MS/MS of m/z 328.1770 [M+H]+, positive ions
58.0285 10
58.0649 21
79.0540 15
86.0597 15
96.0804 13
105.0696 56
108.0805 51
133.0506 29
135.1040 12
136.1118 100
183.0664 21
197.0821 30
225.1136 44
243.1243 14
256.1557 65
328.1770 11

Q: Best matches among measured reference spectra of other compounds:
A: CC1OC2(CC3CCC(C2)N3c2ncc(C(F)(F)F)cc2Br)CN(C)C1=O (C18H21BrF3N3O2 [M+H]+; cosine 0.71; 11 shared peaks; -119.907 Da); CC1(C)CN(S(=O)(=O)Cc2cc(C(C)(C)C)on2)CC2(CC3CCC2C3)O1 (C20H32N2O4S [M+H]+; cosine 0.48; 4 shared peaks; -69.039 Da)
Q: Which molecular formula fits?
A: C17H21N5O2
Q: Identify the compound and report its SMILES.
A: CC1OC2(CC3CCC(C2)N3c2nccnc2C#N)CN(C)C1=O
Q: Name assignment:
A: 3-{4',6'-dimethyl-5'-oxo-8-azaspiro[bicyclo[3.2.1]octane-3,2'-morpholin]-8-yl}pyrazine-2-carbonitrile
Q: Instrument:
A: Orbitrap ID-X
Q: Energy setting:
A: NCE 45%
